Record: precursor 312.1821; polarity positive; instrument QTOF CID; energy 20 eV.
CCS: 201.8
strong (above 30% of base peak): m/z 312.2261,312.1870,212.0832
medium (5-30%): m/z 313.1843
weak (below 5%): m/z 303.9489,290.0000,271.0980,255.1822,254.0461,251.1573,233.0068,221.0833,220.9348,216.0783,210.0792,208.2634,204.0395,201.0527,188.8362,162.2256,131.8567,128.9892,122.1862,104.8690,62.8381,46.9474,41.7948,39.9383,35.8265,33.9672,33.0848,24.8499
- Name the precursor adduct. [M+H]+
- Monoisotopic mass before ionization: 311.1746
- What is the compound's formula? C17H21N5O
- Product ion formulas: 221.0833 C13H9N4+; 212.0832 C12H10N3O+
- Total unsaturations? 10
- Candidate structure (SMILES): n1nc(C)ccc1Nc1cccc(C(=O)N2CCNCC2C)c1
